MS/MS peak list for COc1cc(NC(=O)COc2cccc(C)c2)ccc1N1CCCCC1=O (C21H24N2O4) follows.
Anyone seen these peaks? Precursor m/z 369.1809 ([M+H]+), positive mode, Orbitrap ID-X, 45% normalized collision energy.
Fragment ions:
m/e: 93.0698, 121.0647, 163.0627, 203.0815, 217.0973, 219.1130, 221.1285, 233.1285, 247.1077, 261.1234, 325.1545, 369.1803
RA: 14.0, 53.2, 100.0, 11.7, 23.5, 13.3, 20.4, 79.5, 72.5, 56.8, 17.3, 39.7
assignment: C7H9+, C8H9O+, C9H9NO2+, C11H11N2O2+, C12H13N2O2+, C12H15N2O2+, C12H17N2O2+, C13H17N2O2+, C13H15N2O3+, C14H17N2O3+, C19H21N2O3+, C21H25N2O4+
